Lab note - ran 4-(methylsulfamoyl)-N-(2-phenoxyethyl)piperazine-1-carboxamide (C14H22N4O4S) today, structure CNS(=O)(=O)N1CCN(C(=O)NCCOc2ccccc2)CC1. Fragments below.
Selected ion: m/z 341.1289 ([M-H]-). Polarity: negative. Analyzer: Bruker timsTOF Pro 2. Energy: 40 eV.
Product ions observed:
| m/z | intensity (%) | ion |
| --- | --- | --- |
| 92.989 | 16 | CH3NO2S- |
| 93.035 | 27 | C6H5O- |
| 93.997 | 16 | CH4NO2S- |
| 109.008 | 19 |  |
| 178.066 | 100 | C5H12N3O2S- |
CCS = 186.5
